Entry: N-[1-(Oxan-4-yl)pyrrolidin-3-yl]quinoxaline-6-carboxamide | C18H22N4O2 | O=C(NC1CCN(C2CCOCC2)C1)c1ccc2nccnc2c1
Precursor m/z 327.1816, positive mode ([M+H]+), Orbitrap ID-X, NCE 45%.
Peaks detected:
INTENSE [>30%]: 70.0648, 82.0647, 157.0394, 243.1245, 327.1826 | MODERATE [5-30%]: 43.0177, 55.0539, 57.0696, 67.0538, 68.0492, 84.0803, 85.0645, 110.0960, 154.1223, 193.0973, 255.1245
